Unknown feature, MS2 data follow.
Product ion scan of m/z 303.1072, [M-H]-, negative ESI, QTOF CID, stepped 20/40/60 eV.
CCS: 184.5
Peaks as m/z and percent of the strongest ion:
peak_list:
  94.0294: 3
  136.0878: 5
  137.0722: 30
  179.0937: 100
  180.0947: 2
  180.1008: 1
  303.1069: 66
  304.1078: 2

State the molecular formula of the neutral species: C12H15F3N4O2
Can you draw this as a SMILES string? Nc1nc(O)cc(C2CCN(C(=O)CCC(F)(F)F)C2)n1
